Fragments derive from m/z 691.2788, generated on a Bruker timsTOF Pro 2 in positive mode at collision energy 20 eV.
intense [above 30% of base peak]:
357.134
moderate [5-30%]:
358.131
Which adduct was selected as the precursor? [2M+Na]+
Molecular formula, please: C16H19FN4O3
Fragment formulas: 357.134 C16H19FN4NaO3+
